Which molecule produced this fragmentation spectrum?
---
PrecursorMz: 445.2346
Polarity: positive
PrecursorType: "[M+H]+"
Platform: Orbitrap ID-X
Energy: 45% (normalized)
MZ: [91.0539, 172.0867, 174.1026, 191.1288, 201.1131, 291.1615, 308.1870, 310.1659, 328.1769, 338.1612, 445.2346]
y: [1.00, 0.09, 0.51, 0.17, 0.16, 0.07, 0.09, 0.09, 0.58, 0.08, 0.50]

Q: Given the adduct [M+H]+, what is the neutral mass? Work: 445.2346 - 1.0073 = 444.2273 Da.
69 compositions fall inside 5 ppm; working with C25H28N6O2 (-0.1 ppm; RDBE 15).
Explaining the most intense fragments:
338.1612 C18H20N5O2+, loss of C7H9N
328.1769 C17H22N5O2+, loss of C8H7N
310.1659 C17H20N5O+, loss of C8H9NO
308.1870 C18H22N5+, loss of C7H7NO2
291.1615 C18H19N4+, loss of C7H10N2O2
201.1131 C11H13N4+, loss of C14H16N2O2
174.1026 C10H12N3+, loss of C15H17N3O2
172.0867 C10H10N3+, loss of C15H19N3O2
91.0539 C7H7+, loss of C18H22N6O2; benzyl/tropylium
Bond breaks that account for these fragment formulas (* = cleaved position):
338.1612 *C1=Nc2ncccc2NC12CCCN(C(=O)Cc1c(C)noc1C)C2
308.1870 *N1CCCC2(C1)Nc1cccnc1N=C2NCc1ccccc1
291.1615 *CCCC1(C*)Nc2cccnc2N=C1NCc1ccccc1
201.1131 *C1=Nc2ncccc2NC12CCCN(*)C2
Everything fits Cc1noc(C)c1CC(=O)N1CCCC2(C1)Nc1cccnc1N=C2NCc1ccccc1, a C25H28N6O2 molecule.
